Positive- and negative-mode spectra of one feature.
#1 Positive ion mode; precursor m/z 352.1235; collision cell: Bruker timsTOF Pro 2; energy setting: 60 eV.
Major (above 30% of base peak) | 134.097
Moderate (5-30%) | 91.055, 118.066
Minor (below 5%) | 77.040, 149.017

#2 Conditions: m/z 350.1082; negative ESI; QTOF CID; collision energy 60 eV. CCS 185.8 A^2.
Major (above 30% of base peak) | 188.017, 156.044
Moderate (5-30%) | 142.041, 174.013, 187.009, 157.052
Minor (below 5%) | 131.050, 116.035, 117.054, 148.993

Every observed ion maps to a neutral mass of 351.1162 from 352.1235 as [M+H]+; 351.1155 from 350.1082 as [M-H]-.
Give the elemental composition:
C18H17N5OS
Which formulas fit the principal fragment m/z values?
from the [M+H]+ precursor, 134.097 C9H12N+; 118.066 C8H8N+; 91.055 C7H7+; 77.040 C6H5+
Proposed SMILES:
CN(C)C(=O)C(Sc1n[nH]c2nc3ccccc3n12)c1ccccc1
